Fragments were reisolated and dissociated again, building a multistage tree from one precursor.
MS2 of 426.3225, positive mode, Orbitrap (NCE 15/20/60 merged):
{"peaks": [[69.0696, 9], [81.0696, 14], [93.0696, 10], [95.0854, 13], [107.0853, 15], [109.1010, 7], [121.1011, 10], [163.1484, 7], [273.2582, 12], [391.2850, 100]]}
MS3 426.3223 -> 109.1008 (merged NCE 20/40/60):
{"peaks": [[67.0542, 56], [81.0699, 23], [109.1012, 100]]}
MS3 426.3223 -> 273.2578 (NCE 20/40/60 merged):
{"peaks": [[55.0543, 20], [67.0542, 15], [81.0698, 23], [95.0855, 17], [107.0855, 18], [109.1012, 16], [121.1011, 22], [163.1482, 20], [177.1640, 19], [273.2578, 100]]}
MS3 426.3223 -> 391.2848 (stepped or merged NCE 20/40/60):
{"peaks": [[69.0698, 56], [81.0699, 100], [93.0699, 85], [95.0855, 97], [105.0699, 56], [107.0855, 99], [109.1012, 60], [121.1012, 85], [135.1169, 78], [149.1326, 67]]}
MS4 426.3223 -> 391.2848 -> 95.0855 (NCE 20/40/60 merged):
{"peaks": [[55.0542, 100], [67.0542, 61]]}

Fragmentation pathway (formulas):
C24H44NO5+ -(C16H31NO5)-> C8H13+
C24H44NO5+ -(C4H11NO5)-> C20H33+
C24H44NO5+ -(H5NO)-> C24H39O4+ -(C17H28O4)-> C7H11+
Which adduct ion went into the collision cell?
[M+NH4]+
Molecular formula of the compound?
C24H40O5
Identify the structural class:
Diterpenoids
Report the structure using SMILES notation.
OC1CCC2(C)C(CCC(C)CCOC(=O)CCC(=O)O)C(=C)CCC2C1(C)C
